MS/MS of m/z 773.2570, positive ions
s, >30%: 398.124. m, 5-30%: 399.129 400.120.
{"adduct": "[2M+Na]+", "formula": "C19H22ClN3O3", "instrument": "Bruker timsTOF Pro 2", "collision_energy": "40 eV", "ccs": "272.2"}
